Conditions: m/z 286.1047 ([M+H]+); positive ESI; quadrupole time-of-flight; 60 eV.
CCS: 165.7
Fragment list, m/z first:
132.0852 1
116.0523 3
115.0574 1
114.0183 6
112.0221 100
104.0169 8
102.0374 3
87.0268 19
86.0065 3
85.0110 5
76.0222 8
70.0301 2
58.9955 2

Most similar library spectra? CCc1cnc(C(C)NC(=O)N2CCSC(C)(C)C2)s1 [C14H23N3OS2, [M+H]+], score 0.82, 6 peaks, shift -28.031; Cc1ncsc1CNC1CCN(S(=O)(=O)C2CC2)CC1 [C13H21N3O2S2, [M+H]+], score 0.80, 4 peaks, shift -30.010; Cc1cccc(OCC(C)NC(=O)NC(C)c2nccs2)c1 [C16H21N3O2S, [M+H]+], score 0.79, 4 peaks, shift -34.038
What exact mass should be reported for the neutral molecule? 285.0970
Candidate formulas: C8H16FN3O7 (+0.7 ppm), C9H20NO7P (-1.1 ppm), C12H19N3OS2 (+1.6 ppm), C20H12FN (+7.2 ppm); 33 CHNOPSFCl formulas within 10 ppm
Determine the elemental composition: C12H19N3OS2
What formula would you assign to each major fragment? 112.0221 C5H6NS+, 104.0169 C3H6NOS+, 87.0268 C4H7S+, 85.0110 C4H5S+, 76.0222 C2H6NS+
Any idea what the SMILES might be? CC(NC(=O)N1CCSC(C)C1C)c1nccs1
Give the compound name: 2,3-dimethyl-N-[1-(1,3-thiazol-2-yl)ethyl]thiomorpholine-4-carboxamide
